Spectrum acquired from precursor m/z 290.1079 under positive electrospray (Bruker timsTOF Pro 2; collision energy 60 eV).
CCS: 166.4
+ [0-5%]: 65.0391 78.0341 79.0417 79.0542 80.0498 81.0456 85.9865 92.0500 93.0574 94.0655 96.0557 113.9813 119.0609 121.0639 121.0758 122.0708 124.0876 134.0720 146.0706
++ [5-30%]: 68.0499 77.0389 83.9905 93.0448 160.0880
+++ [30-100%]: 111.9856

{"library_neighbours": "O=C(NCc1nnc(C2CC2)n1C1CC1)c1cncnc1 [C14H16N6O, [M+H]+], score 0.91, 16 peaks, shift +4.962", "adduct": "[M+H]+", "formula": "C13H15N5OS", "smiles": "O=C(NCc1nnc(C2CC2)n1C1CC1)c1cscn1"}
